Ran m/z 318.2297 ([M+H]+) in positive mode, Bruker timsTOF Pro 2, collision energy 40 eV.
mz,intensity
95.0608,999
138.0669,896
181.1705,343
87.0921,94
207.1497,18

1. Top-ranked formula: C17H27N5O
2. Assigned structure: Cn1ccnc1CNC(=O)N1CCN(C2CC3CCC2C3)CC1
3. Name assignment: 4-{bicyclo[2.2.1]heptan-2-yl}-N-[(1-methyl-1H-imidazol-2-yl)methyl]piperazine-1-carboxamide
